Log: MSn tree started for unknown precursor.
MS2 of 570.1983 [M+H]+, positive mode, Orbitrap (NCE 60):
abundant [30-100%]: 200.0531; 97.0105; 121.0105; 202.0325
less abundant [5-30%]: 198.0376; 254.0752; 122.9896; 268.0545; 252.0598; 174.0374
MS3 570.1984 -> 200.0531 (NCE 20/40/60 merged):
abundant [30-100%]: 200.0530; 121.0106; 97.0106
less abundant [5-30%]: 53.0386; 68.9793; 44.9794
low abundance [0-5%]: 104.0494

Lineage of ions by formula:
C31H32N5O2S2+ -(C19H22N4O2S)-> C12H10NS+
Q: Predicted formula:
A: C31H31N5O2S2
Q: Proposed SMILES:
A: COCCCc1sc(-c2ccccc2)nc1C(=O)Nc1ccccc1-c1nc2cc(CN3CCCC3)cnc2s1
